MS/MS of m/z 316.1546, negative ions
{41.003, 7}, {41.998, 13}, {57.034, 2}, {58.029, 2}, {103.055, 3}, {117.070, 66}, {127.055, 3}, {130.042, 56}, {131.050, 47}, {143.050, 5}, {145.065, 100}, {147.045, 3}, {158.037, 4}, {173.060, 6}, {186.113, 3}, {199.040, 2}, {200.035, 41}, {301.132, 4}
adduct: [M-H]-
formula: C18H23NO4
fragments: 145.065 C10H9O-; 130.042 C9H6O-; 117.070 C9H9-
rdbe: 8
smiles: CC(=O)C1=C(O)C(=O)N(CCCOC(C)C)C1c1ccccc1
name: 4-acetyl-3-hydroxy-1-(3-isopropoxypropyl)-5-phenyl-1,5-dihydro-2H-pyrrol-2-one
instrument: Orbitrap ID-X
collision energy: 60% (normalized)
